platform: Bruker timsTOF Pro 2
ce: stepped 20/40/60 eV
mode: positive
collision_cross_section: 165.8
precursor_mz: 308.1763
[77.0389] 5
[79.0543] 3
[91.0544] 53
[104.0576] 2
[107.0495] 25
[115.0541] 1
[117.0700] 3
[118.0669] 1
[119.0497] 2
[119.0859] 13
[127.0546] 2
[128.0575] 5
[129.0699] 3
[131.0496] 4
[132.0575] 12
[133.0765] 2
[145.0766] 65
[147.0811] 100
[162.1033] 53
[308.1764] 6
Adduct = [M+H]+
Formula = C19H21N3O
Smiles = c12ccccc1nc(CNC1CCCOc3ccccc31)n2C
